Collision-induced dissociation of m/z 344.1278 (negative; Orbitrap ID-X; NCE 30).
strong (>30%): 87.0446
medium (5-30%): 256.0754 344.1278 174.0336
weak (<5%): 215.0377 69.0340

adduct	[M-H]-
formula	C14H23N3O5S
fragments	256.0754 C10H14N3O3S-; 215.0377 C9H11O4S-; 174.0336 C5H8N3O2S-; 87.0446 C4H7O2-; 69.0340 C4H5O-
smiles	CCn1cc(S(=O)(=O)N2CCC(O)(C(C)(C)C(=O)O)CC2)cn1
